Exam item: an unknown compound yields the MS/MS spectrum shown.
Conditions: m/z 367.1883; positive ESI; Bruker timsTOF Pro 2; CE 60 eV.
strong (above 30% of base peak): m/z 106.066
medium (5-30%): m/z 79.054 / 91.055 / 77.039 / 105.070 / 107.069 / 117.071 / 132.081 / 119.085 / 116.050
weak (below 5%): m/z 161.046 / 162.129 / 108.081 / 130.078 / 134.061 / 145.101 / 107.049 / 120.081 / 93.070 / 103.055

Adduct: [M+H]+
Formula: C19H22N6O2
Smiles: C(=O)(Nc1cccc(CNC(=O)c2nc3nccc(C)n3n2)c1)C(C)CC
